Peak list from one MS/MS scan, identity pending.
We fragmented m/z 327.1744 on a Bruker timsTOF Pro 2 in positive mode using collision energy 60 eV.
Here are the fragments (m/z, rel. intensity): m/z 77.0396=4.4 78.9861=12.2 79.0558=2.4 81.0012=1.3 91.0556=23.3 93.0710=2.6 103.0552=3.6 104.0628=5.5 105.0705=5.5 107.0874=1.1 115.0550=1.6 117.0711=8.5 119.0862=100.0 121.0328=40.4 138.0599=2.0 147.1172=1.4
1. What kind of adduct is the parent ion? [M+H]+
2. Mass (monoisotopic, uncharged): 326.1664
3. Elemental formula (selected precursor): C16H27N2O3S+
4. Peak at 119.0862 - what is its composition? C9H11+
5. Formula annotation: C16H26N2O3S
6. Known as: 1-[1-(3,5-dimethylphenyl)propan-2-yl]-3-(3-methanesulfonylpropyl)urea
7. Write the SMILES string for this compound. O=C(NCCCS(C)(=O)=O)NC(C)Cc1cc(C)cc(C)c1
